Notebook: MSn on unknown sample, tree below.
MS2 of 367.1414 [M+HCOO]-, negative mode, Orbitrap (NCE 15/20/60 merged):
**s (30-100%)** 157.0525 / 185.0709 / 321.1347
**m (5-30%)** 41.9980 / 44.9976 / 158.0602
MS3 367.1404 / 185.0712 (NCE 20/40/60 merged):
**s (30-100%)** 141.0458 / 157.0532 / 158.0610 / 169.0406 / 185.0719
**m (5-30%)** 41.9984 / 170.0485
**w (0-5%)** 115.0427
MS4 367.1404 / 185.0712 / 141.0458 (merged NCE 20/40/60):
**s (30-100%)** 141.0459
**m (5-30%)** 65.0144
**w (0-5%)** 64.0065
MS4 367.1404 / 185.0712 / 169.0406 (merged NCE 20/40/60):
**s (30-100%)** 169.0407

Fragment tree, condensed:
C19H19N4O4-, minus C8H10N2O3 gives C11H9N2O-, minus C2H4O gives C9H5N2-
C19H19N4O4-, minus C8H10N2O3 gives C11H9N2O-, minus CH4 gives C10H5N2O-
- Assigned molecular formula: C18H18N4O2
- Can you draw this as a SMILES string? O=C(Cn1cc(-c2ccccc2)ncc1=O)NCCn1cccc1
